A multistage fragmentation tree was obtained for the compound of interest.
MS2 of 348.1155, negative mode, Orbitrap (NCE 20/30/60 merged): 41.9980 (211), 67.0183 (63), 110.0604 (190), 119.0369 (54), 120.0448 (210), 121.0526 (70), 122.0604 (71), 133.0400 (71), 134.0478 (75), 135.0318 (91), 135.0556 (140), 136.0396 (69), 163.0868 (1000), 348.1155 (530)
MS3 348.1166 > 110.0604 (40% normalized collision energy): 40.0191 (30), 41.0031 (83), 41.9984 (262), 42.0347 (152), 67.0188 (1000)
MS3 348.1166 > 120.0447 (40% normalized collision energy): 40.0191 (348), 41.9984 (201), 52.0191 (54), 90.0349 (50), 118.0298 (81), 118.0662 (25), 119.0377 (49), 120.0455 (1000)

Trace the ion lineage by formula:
C17H16F2N3O3- -(C11H8F2N2O2)-> C6H8NO-
C17H16F2N3O3- -(C10H10F2N2O2)-> C7H6NO-
1. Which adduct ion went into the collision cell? [M-H]-
2. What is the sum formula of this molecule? C17H17F2N3O3
3. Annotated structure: CC(C(=O)Nc1cccc(OC(F)F)c1)n1nc2c(cc1=O)CCC2
